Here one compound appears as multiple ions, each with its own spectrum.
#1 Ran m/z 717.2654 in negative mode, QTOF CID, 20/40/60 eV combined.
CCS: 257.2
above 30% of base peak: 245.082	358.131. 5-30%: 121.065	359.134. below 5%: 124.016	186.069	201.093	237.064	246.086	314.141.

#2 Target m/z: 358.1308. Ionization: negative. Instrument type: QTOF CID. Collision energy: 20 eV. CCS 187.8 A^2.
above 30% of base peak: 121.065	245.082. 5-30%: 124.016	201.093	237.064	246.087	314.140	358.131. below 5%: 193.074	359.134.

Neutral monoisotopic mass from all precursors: 359.1363 from 717.2654 as [2M-H]-, 359.1381 from 358.1308 as [M-H]-.
Question: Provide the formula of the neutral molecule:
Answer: C19H21NO6
Question: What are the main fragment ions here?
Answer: from the [M-H]- precursor, 314.140 C18H20NO4-; 237.064 C11H11NO5-; 201.093 C13H13O2-; 124.016 C6H4O3-; 121.065 C8H9O-
Question: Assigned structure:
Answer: Cc1ccc(OCc2ccc(C(=O)N3CCOCC3C(=O)O)o2)c(C)c1
Question: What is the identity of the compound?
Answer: 4-{5-[(2,4-dimethylphenoxy)methyl]furan-2-carbonyl}morpholine-3-carboxylic acid
